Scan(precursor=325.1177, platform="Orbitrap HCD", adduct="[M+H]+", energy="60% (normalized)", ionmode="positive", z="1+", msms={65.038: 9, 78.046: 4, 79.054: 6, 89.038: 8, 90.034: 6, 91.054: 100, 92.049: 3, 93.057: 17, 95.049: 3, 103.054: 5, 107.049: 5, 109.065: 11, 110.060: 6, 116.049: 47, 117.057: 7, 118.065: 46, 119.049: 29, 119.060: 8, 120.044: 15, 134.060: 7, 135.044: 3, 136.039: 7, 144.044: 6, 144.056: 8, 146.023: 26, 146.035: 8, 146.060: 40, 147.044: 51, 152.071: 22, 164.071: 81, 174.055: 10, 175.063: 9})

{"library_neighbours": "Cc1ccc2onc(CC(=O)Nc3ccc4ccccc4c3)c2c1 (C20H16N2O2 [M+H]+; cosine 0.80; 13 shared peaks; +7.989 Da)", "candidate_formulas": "C14H20F3O3P (+0.6 ppm), C16H18F2N2OS (-1.1 ppm), C18H16N2O4 (-1.8 ppm); 32 CHNOPSFCl formulas within 5 ppm", "formula": "C18H16N2O4", "smiles": "c1ccc(NC(=O)Cc2noc3ccc(C)cc23)cc1C(=O)OC"}
